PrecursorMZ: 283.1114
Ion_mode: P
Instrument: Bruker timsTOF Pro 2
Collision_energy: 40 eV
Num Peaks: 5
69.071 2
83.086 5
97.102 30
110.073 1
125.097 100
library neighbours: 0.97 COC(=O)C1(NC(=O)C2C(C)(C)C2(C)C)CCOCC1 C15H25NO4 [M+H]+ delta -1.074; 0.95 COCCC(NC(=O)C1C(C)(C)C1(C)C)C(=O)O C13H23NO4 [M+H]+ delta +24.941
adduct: [M+H]+
neutral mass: 282.1038
candidate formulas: C13H18N2O3S (+1.1 ppm), C21H14O (-1.2 ppm), C14H11FN6 (+4.3 ppm), C9H18N2O8 (-7.8 ppm); 32 CHNOPSFCl formulas within 10 ppm
formula: C13H18N2O3S
smiles: CC1(C)C(C(=O)NCc2nc(C(=O)O)cs2)C1(C)C
